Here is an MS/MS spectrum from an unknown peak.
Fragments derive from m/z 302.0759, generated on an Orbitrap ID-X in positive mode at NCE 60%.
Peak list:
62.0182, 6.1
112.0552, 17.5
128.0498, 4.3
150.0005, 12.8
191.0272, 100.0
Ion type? [M+H]+
Note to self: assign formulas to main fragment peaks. 191.0272 C9H7N2OS+, 112.0552 C6H7FN+
The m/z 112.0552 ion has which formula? C6H7FN+
Q: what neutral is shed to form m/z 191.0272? C6H6FN
Predicted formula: C15H12FN3OS
Ring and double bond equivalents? 11
Resolved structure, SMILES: c1(NC(=O)c2ncc(F)cc2C)ccc2sc(C)nc2c1
